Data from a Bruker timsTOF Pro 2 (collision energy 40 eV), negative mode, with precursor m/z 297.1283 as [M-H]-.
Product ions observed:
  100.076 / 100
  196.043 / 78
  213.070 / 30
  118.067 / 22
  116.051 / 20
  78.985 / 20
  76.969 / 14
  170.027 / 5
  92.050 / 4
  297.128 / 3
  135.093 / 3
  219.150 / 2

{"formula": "C14H22N2O3S", "name": "N-[1-(2-methanesulfonamidophenyl)ethyl]-3-methylbutanamide", "smiles": "CC(C)CC(=O)NC(C)c1ccccc1NS(C)(=O)=O"}
